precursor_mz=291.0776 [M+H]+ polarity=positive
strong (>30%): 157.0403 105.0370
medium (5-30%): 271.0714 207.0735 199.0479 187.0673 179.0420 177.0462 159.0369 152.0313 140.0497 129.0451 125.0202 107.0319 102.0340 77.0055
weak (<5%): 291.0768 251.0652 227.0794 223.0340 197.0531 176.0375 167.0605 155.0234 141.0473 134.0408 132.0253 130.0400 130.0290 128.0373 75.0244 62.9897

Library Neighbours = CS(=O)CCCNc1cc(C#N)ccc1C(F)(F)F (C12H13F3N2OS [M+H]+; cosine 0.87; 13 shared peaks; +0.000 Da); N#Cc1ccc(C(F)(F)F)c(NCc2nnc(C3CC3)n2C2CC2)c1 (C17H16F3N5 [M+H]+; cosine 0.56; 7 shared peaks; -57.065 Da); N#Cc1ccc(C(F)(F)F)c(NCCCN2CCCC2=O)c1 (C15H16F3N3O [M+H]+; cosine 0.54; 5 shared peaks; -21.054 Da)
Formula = C12H13F3N2OS
Smiles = c1(C#N)cc(NCCCS(C)=O)ccc1C(F)(F)F
Instrument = Bruker timsTOF Pro 2
Collision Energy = 20/40/60 eV combined
Ccs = 160.1
